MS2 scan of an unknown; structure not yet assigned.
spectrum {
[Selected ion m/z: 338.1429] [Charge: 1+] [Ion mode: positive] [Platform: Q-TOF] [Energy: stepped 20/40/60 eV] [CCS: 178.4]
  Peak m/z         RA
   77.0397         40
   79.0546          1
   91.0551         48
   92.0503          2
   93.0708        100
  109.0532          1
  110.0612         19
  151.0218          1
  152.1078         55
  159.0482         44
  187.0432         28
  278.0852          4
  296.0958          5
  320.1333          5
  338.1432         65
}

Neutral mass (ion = [M+H]+): 338.1429 - 1.0073 = 337.1356 Da.
Formula: C17H23NO4S, +2.5 ppm, RDBE 7 (one of 50 candidates at 10 ppm).
Interpreting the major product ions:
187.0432 C8H11O3S+, loss of C9H13NO
159.0482 C7H11O2S+, loss of C10H13NO2
152.1078 C9H14NO+, loss of C8H10O3S
110.0612 C6H8NO+, loss of C11H16O3S
93.0708 C7H9+, loss of C10H15NO4S
91.0551 C7H7+, loss of C10H17NO4S
77.0397 C6H5+, loss of C11H19NO4S; phenyl
Fragmentation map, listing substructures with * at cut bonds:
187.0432 *C(=O)C1CC12CCS(=O)(=O)CC2
159.0482 *C1CC12CCS(=O)(=O)CC2
152.1078 *Nc1ccccc1OCCC
77.0397 *c1ccccc1*
Match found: C17H23NO4S / CCCOc1ccccc1NC(=O)C1CC12CCS(=O)(=O)CC2
